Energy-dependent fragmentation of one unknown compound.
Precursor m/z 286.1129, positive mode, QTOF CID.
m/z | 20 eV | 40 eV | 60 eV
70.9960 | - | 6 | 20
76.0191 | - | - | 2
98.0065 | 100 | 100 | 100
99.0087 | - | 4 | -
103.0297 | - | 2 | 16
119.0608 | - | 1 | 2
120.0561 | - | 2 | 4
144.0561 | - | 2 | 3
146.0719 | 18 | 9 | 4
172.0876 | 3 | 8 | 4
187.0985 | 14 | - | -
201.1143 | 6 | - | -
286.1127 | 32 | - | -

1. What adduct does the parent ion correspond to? [M+H]+
2. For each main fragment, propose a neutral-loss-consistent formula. 187.0985 C10H11N4+; 146.0719 C8H8N3+; 103.0297 C6H3N2+; 98.0065 C4H4NS+
3. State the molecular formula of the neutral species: C14H15N5S
4. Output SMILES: N#Cc1ccc(N2CCN(Cc3cncs3)CC2)nc1
